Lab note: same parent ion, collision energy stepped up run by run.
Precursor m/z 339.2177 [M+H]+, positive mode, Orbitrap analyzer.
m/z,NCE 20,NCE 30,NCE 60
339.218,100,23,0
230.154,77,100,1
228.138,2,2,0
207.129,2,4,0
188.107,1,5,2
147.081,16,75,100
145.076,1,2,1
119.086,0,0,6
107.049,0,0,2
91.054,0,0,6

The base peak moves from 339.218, C20H27N4O+, at the lowest energy to 147.081, C10H11O+, at the highest.
{"fragments": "230.154 C15H20NO+, 147.081 C10H11O+", "formula": "C20H26N4O", "smiles": "CN(c1ccncn1)C1CCN(CCc2ccc3c(c2)CCO3)CC1"}
